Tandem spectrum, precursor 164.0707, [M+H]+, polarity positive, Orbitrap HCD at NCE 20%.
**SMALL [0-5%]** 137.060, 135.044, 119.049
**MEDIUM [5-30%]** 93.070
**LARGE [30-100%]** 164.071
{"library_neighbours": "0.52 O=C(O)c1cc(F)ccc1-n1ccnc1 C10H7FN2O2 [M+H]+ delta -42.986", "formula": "C9H9NO2", "fragments": "93.070 C7H9+", "rdbe": "6", "smiles": "C1NCc2ccc(C(=O)O)cc21", "name": "Isoindoline-5-carboxylic acid"}
